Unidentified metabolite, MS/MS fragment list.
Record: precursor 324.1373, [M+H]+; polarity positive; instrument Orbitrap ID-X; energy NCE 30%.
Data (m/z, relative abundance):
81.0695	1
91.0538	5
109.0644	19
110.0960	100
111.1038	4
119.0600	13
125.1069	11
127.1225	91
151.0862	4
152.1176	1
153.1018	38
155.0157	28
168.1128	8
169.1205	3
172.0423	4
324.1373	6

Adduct [M+H]+ -> M = 324.1373 - 1.0073 = 323.1300 Da
Accurate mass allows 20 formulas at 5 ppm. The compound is C15H21N3O3S (-1.0 ppm, 7 rings plus double bonds).
Candidate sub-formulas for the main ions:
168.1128 C8H14N3O+, loss of C7H8O2S
155.0157 C7H7O2S+, loss of C8H15N3O
153.1018 C8H13N2O+, loss of C7H9NO2S
127.1225 C7H15N2+, loss of C8H7NO3S
125.1069 C7H13N2+, loss of C8H9NO3S
119.0600 C7H7N2+, loss of C8H15NO3S
110.0960 C7H12N+, loss of C8H10N2O3S
Matched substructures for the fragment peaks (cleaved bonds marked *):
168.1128 *NC(=O)NN1CC2CCCC2C1
155.0157 *S(=O)(=O)c1ccc(C)cc1
153.1018 *C(=O)NN1CC2CCCC2C1
127.1225 *NN1CC2CCCC2C1
Which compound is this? gliclazide, C15H21N3O3S, SMILES Cc1ccc(S(=O)(=O)NC(=O)NN2CC3CCCC3C2)cc1.
Superclass/class: Benzenoids > Benzene and substituted derivatives > Benzenesulfonamides
